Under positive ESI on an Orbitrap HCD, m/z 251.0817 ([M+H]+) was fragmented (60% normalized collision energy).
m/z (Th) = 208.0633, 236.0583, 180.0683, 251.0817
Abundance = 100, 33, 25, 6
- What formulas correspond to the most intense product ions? 236.0583 C14H8N2O2+, 208.0633 C13H8N2O+
- Top-ranked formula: C15H10N2O2
- Note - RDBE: 12
- Can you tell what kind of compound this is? Indolonaphthyridine alkaloids
- Natural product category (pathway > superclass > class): Alkaloids / Tryptophan alkaloids
- Please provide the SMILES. COc1ccc2c3ccnc4ccc(=O)n(c2c1)c43
- What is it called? 9-Methoxycanthin-6-one
- Source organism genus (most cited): Eurycoma
